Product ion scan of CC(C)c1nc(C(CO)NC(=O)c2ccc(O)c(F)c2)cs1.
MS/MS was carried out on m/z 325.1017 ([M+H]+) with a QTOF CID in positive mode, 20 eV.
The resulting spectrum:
STRONG [over 30%]	170.064 325.102
MEDIUM [5 to 30%]	307.092 308.081 139.020
WEAK [up to 5%]	156.046
